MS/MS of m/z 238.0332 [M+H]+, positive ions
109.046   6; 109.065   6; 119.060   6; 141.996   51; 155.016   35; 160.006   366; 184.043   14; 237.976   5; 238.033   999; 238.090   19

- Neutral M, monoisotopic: 237.0260
- Formula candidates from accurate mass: C11H8FNO2S (-0.2 ppm), C6H9ClFN5S (+3.4 ppm), C6H11F4NS2 (-4.1 ppm), C8H6F3NO4 (+4.4 ppm), C14H7NOS (+4.6 ppm); 7 CHNOPSFCl formulas within 5 ppm
- Chemical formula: C11H8FNO2S
- Key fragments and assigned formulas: 141.996 C5H4NO2S+
- Molecular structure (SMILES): O=C(O)c1cnc(Cc2ccc(F)cc2)s1
- MS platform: Orbitrap ID-X
- Energy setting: NCE 20
